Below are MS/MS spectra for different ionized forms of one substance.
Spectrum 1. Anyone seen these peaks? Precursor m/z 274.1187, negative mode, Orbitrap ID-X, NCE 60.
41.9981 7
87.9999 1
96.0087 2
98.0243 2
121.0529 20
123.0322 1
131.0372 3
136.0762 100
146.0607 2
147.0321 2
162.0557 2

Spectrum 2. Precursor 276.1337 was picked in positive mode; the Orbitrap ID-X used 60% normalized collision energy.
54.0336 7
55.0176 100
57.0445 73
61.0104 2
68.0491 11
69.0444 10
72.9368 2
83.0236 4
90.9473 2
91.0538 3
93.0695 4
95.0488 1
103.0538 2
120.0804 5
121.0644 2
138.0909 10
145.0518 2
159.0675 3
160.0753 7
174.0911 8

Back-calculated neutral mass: 275.1260 from 274.1187 as [M-H]-, 275.1264 from 276.1337 as [M+H]+.
FORMULA	C14H17N3O3
FRAGMENTS	from the [M+H]+ precursor, 174.0911 C11H12NO+; 138.0909 C8H12NO+; 69.0444 C3H5N2+; 57.0445 C2H5N2+; 55.0176 C3H3O+
SMILES	CCc1ccc(O)c(NC(=O)CCc2nc(C)no2)c1
